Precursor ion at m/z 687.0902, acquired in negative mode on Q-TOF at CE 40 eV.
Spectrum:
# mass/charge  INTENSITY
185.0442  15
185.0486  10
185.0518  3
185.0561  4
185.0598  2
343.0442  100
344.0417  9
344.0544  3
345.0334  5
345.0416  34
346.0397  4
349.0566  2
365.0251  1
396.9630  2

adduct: [2M-H]-
formula: C16H13ClN4OS
smiles: CSc1ccc(Cl)c(C(=O)Nc2cccc(-c3nnc[nH]3)c2)c1
